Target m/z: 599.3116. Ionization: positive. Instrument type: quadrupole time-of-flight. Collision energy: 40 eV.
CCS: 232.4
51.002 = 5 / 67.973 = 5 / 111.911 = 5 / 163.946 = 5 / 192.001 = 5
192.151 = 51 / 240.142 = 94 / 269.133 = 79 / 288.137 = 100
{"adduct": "[2M+H]+", "formula": "C18H21NO3", "precursor_ion": "C36H43N2O6+", "smiles": "c1ccc(OC)c(CCNC(=O)C(OC)c2ccccc2)c1"}
